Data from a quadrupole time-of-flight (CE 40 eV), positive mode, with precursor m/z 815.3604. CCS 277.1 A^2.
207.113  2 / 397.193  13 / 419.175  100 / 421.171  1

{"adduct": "[2M+Na]+", "neutral_mass": "396.1849", "formula": "C23H25FN2O3", "smiles": "COc1ccccc1N1CCC(NC(=O)C2(c3ccc(F)cc3)CCCC2)C1=O"}
